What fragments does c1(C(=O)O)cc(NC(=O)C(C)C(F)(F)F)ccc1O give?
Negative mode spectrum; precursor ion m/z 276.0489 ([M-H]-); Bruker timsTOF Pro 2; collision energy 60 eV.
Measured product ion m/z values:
- 30-100%: 78.0355, 107.0379 [C6H5NO-], 116.0505 [C8H6N-], 118.0298 [C7H4NO-], 144.0463, 191.0366 [C10H7O4-]
- 5-30%: 106.0303 [C6H4NO-], 117.0364, 134.0221, 134.0256, 144.0418, 149.0275, 172.0398 [C10H6NO2-], 191.0421
- 0-5%: 171.0323 [C10H5NO2-]
